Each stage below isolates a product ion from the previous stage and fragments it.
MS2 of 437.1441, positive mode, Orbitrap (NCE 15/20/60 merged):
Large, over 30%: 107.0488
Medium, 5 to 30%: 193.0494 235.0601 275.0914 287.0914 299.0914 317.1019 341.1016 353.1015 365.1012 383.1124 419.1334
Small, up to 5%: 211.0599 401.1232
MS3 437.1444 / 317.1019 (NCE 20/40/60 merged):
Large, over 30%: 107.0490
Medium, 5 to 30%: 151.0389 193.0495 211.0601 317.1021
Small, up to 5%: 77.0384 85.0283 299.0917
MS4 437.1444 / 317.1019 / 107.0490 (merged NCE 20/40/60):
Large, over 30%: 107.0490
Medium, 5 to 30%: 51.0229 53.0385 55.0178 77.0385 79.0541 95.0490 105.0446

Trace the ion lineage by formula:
C21H25O10+, minus C4H8O4 gives C17H17O6+, minus C10H10O5 gives C7H7O+
Adduct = [M+H]+
Formula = C21H24O10
Np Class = Shikimates and Phenylpropanoids / Flavonoids
Name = Nothofagin
Smiles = O=C(CCc1ccc(O)cc1)c1c(O)cc(O)c(C2OC(CO)C(O)C(O)C2O)c1O
Main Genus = Aspalathus
